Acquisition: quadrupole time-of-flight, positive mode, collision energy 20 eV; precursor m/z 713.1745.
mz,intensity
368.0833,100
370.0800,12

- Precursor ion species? [2M+Na]+
- Give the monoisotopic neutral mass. 345.0929
- So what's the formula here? C12H19N5O3S2
